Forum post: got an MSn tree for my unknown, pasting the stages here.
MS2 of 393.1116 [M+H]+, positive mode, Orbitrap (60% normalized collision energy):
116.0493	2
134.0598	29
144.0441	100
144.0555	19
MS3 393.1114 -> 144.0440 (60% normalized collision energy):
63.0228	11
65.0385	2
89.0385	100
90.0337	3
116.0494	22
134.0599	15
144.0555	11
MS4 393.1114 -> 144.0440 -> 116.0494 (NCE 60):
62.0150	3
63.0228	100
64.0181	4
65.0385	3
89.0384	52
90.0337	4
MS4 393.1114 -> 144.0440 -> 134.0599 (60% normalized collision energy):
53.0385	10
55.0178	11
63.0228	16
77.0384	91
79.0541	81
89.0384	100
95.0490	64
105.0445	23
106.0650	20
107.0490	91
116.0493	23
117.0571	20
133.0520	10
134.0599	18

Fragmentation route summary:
C21H18ClN4O2+ -(C12H12ClN3O)-> C9H6NO+ -(CO)-> C8H6N+
Question: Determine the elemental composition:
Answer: C21H17ClN4O2
Question: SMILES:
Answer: O=C(c1cccc2[nH]ccc12)N1CCCC1c1nc(-c2cccc(Cl)c2)no1
Question: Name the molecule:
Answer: 4-{2-[3-(3-CHLOROPHENYL)-1,2,4-OXADIAZOL-5-YL]PYRROLIDINE-1-CARBONYL}-1H-INDOLE
